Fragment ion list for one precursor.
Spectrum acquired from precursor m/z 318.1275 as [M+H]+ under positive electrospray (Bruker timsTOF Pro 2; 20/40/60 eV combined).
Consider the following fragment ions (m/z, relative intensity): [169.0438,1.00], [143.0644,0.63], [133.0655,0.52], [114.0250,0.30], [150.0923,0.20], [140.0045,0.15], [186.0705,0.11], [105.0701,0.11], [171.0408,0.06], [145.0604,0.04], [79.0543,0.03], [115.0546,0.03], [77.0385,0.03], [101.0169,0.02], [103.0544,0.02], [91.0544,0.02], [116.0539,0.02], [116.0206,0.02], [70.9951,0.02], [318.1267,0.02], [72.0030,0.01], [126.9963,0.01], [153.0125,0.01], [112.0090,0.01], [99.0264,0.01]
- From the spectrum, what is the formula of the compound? C16H19N3O2S
- Can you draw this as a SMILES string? CCCc1csc(NC(=O)NC2c3ccccc3CC2O)n1
- Compound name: 1-[(1S,2R)-2-hydroxy-2,3-dihydro-1H-inden-1-yl]-3-(4-propyl-1,3-thiazol-2-yl)urea
